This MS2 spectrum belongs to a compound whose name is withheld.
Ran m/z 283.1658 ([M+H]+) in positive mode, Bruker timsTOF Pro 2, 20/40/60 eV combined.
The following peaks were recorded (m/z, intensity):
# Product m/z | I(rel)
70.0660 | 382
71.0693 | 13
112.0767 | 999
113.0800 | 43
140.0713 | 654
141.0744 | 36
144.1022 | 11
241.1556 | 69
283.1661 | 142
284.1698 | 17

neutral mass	282.1580
neutral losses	C2H2O (ketene) to 241.1556
diagnostic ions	70.0660 = pyrrolinium (proline/pyrrolidine immonium)
formula	C14H22N2O4
smiles	CC(=O)N1CCCC1C(=O)NC1CCC(C(=O)O)CC1
